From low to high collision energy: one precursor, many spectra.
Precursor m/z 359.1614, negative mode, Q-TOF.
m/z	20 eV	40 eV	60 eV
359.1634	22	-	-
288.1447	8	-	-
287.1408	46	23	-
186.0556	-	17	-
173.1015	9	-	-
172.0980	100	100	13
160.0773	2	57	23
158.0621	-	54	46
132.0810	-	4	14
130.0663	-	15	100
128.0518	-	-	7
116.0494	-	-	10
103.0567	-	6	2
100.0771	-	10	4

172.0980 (C8H14NO3-) dominates at low energy and 130.0663 (C9H8N-) at high energy.
In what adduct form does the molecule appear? [M-H]-. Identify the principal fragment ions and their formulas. 287.1408 C16H19N2O3-, 186.0556 C11H8NO2-, 172.0980 C8H14NO3-, 160.0773 C10H10NO-, 158.0621 C10H8NO-, 132.0810 C9H10N-, 130.0663 C9H8N-, 100.0771 C5H10NO-. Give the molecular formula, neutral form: C19H24N2O5. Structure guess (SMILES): CN1C(=O)CC(C(=O)N(CCC(=O)O)C2CCOCC2)c2ccccc21.
